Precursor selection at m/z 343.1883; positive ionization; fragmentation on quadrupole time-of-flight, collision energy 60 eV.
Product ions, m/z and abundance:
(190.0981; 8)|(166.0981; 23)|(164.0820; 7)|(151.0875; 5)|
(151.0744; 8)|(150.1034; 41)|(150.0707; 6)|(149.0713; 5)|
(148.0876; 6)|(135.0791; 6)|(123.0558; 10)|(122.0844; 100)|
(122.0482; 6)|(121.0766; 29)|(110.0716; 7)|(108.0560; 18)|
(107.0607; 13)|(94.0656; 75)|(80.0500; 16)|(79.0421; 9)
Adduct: [M+H]+
Neutral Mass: 342.1804
Formula: C17H22N6O2
Precursor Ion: C17H23N6O2+
Fragments: 150.1034 C8H12N3+, 122.0844 C7H10N2+, 121.0766 C7H9N2+
Groups: amide, lactam, pyridine, pyrazole
Smiles: CN(C)c1cc(C(=O)NC2CCCN(c3ccnn3C)C2=O)ccn1
Name: 2-(dimethylamino)-N-[1-(1-methyl-1H-pyrazol-5-yl)-2-oxopiperidin-3-yl]pyridine-4-carboxamide
